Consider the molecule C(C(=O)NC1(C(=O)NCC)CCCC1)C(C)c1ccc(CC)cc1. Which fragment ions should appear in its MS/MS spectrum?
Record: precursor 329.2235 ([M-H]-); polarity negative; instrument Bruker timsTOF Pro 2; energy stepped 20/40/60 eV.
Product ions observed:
82.066 | 3; 110.061 | 5; 138.093 | 7; 155.119 | 100; 329.224 | 90
Collision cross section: 190.0
